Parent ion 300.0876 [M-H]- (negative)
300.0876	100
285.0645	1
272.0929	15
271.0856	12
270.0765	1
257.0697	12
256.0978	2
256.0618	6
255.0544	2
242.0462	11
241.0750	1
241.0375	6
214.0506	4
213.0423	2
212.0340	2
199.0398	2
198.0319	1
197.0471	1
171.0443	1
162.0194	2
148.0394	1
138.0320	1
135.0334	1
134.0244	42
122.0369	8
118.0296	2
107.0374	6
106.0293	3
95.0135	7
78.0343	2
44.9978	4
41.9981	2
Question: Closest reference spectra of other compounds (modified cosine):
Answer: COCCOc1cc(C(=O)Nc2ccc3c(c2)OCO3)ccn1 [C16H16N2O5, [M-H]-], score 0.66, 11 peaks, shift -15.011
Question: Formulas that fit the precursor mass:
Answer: C14H17F2NO2S (+0.2 ppm), C16H15NO5 (-0.5 ppm), C9H18ClF2N5S (+3.1 ppm), C9H12F5N5O (-4.4 ppm), C9H12FN7O4 (+4.6 ppm); 22 CHNOPSFCl formulas within 5 ppm
Question: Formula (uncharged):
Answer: C16H15NO5
Question: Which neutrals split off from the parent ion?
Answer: CO (carbon monoxide) to 272.0929
Question: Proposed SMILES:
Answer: COc1cc(OC)cc(C(=O)Nc2ccc3c(c2)OCO3)c1
Question: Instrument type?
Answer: Orbitrap ID-X
Question: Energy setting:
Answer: stepped or merged NCE 20/45/60
